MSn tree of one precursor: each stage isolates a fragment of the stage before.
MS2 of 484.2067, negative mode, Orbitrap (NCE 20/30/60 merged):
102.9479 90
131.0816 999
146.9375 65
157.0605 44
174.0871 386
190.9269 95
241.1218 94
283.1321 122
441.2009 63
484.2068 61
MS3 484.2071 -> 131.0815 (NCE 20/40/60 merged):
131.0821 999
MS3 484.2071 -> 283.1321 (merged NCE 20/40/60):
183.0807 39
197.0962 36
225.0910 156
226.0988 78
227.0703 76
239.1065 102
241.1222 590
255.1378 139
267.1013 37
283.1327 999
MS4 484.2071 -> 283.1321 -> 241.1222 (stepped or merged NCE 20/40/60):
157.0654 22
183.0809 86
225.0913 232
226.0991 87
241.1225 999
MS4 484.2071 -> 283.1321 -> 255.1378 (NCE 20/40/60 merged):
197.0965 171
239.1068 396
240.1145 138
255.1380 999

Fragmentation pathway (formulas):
C25H30N3O7- -(C7H11N3O4)-> C18H19O3- -(C2H2O)-> C16H17O2-
C25H30N3O7- -(C7H11N3O4)-> C18H19O3- -(CO)-> C17H19O2-
{"adduct": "[M-H]-", "formula": "C25H31N3O7", "class": "Coumarins and derivatives", "smiles": "Cc1c(CC(=O)NC(CCCNC(N)=O)C(=O)O)c(=O)oc2c(C)c3occ(C(C)(C)C)c3cc12", "name": "EiM07-29236"}
